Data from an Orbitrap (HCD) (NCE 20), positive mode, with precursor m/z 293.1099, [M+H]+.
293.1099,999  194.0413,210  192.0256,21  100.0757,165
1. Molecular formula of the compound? C15H14F2N2O2
2. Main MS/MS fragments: 194.0413 C10H6F2NO+; 100.0757 C5H10NO+
3. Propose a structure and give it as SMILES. O=C(c1cnc2c(F)ccc(F)c2c1)N1CCCC(O)C1
